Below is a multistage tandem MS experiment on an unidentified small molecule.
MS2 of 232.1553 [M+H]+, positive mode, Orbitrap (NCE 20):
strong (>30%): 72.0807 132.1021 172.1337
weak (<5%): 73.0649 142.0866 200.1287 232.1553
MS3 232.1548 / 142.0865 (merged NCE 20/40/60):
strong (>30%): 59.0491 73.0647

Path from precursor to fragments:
C11H22NO4+, minus C4H10O2 gives C7H12NO2+
- Formula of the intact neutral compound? C11H21NO4
- SMILES: COC(=O)C(NC(=O)C(O)C(C)C)C(C)C
